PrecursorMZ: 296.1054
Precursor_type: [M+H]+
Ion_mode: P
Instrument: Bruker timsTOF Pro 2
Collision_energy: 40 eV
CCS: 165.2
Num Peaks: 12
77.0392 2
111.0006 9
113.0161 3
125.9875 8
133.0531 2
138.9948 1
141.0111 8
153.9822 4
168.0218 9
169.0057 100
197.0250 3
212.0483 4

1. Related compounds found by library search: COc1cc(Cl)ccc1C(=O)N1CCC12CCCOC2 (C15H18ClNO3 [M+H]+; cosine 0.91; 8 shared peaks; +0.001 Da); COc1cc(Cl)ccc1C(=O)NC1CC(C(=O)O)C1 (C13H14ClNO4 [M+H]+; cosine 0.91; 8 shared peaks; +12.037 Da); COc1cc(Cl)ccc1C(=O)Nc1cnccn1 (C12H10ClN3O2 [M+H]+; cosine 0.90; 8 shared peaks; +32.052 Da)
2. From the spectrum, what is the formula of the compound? C15H18ClNO3
3. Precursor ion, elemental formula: C15H19ClNO3+
4. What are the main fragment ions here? 169.0057 C8H6ClO2+; 168.0218 C8H7ClNO+; 141.0111 C7H6ClO+; 125.9875 C6H3ClO+; 111.0006 C6H4Cl+
5. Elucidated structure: COc1cc(Cl)ccc1C(=O)N1CCOCC1C1CC1
